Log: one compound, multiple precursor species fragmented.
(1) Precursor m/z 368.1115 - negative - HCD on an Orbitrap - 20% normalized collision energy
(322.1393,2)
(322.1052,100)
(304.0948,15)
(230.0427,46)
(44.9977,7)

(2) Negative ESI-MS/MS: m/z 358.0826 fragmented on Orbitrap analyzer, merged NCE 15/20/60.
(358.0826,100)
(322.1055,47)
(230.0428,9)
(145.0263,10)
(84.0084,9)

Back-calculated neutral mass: 323.1133 from 368.1115 as [M+HCOO]-; 323.1132 from 358.0826 as [M+Cl]-.
1. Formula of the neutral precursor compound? C17H16F3NO2
2. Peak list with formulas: from the [M+HCOO]- precursor, 322.1052 C17H15F3NO2-; 304.0948 C17H13F3NO-
3. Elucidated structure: O=C(NCC(O)Cc1ccccc1)c1cccc(C(F)(F)F)c1
